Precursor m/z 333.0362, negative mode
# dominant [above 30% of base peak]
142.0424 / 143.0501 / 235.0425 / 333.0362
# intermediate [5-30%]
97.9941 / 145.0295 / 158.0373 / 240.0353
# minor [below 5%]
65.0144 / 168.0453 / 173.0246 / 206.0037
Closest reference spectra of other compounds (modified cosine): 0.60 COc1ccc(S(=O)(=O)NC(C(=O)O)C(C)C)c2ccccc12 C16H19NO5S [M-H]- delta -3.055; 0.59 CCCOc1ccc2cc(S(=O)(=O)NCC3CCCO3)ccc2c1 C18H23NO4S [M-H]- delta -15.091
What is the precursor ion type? [M-H]-
Formulas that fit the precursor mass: C12H12F2N2O5S (-0.1 ppm), C15H14N2O3S2 (-3.3 ppm), C13H13F3N2OS2 (+4.0 ppm), C7H7F5N6O4 (-4.2 ppm); 55 CHNOPSFCl formulas within 5 ppm
Which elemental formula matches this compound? C15H14N2O3S2
Structure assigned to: 4-ethoxy-N-(1,3-thiazol-2-yl)-1-naphthalenesulfonamide
Structure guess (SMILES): CCOc1ccc(S(=O)(=O)Nc2nccs2)c2ccccc12
Which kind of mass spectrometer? Orbitrap ID-X
Energy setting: merged NCE 20/30/60
